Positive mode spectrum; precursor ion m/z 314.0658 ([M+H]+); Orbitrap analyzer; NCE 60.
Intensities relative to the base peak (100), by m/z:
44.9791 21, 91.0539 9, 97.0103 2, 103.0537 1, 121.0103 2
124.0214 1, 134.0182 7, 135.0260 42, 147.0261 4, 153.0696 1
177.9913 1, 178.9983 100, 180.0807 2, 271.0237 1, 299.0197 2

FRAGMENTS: 178.9983 C9H7S2+; 91.0539 C7H7+
FORMULA: C17H15NOS2
RDBE: 11
SMILES: Cc1ccccc1C(=O)NC(c1ccsc1)c1cccs1
